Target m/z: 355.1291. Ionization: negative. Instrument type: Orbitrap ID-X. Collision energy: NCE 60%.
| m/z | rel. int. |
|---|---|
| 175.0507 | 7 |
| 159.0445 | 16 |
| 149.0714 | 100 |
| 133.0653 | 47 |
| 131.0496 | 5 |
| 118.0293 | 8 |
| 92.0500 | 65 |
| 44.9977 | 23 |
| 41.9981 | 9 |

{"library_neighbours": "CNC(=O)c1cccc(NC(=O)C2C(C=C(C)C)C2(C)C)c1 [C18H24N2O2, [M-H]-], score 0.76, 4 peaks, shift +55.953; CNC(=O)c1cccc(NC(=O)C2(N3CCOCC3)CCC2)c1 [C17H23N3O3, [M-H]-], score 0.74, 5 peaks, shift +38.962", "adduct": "[M+HCOO]-", "formula": "C18H18N2O3", "groups": "amide, benzene ring", "smiles": "CNC(=O)c1cccc(NC(=O)C2CCOc3ccccc32)c1"}
